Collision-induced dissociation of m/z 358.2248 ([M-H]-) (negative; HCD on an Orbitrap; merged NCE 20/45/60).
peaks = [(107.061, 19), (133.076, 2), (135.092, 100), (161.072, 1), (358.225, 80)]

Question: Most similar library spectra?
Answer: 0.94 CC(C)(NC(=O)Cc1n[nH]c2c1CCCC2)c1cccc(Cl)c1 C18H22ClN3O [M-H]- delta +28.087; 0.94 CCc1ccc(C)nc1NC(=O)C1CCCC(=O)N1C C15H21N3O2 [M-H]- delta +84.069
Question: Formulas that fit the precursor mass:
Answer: C19H29N5O2 (-0.1 ppm), C10H31FN9O2P (-0.4 ppm), C14H30ClN9 (+2.2 ppm), C14H29F4N5O (+3.5 ppm); 11 CHNOPSFCl formulas within 5 ppm
Question: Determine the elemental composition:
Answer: C19H29N5O2
Question: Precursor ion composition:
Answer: C19H28N5O2-
Question: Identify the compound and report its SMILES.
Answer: O=C(Cc1n[nH]c2c1CCCC2)NC1CCCN(C(=O)N2CCCC2)C1
